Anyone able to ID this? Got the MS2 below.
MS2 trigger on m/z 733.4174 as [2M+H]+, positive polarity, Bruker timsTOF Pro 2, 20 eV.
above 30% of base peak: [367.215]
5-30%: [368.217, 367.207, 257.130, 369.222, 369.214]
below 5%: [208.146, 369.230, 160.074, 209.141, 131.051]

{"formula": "C21H26N4O2", "smiles": "Cc1nn(C)c(C)c1C1C(CNCc2cc3ccccc3o2)CC(=O)N1C"}
